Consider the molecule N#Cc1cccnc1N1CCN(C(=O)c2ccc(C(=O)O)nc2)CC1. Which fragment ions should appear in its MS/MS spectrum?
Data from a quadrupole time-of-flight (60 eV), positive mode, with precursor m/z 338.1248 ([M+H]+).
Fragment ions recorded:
strong (>30%): 78.034 [C5H4N+] 146.072 [C8H8N3+] 172.088 [C10H10N3+] 173.083 [C9H9N4+]
medium (5-30%): 70.029 [C3H4NO+] 75.023 77.039 103.030 [C6H3N2+] 119.060 [C7H7N2+] 144.057 [C8H6N3+] 169.006 171.003
Ion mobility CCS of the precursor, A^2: 179.0
